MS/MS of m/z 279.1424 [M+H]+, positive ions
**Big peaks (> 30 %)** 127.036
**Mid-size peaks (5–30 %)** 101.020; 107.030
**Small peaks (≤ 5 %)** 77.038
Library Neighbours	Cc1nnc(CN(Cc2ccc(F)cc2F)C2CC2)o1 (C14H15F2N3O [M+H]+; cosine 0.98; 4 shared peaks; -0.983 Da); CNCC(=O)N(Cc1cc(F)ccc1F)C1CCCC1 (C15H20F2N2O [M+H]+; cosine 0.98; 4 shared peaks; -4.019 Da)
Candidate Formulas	C14H16F2N4 (+3.0 ppm), C13H21ClF2N2 (-3.6 ppm), C8H19ClN8O (-6.9 ppm), C13H26O2S2 (-8.3 ppm); 17 CHNOPSFCl formulas within 10 ppm
Formula	C14H16F2N4
Precursor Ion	C14H17F2N4+
Fragments	127.036 C7H5F2+, 107.030 C7H4F+
Smiles	Fc1cccc(F)c1CN1CCCCC1c1nc[nH]n1
Instrument	Bruker timsTOF Pro 2
Collision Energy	60 eV
Ccs	156.4
